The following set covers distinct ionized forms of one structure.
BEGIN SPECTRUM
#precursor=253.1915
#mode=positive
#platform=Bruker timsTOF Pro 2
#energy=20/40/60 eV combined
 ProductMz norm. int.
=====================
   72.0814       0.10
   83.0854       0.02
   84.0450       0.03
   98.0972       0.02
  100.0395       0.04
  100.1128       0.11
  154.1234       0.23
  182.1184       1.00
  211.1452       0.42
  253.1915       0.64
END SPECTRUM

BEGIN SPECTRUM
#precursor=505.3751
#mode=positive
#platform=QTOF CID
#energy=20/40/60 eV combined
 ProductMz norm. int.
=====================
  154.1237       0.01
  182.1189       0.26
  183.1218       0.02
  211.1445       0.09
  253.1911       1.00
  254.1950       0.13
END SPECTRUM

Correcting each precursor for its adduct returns 252.1842 from 253.1915 as [M+H]+, 252.1839 from 505.3751 as [2M+H]+.
formula: C14H24N2O2
fragments: from the [M+H]+ precursor, 211.1452 C11H19N2O2+; 182.1184 C10H16NO2+; 154.1234 C9H16NO+; 100.1128 C6H14N+; 72.0814 C4H10N+
smiles: CC(C)N1CC(C(=O)N2CCC(C)(C)C2)CC1=O
name: 4-(3,3-dimethylpyrrolidine-1-carbonyl)-1-(propan-2-yl)pyrrolidin-2-one
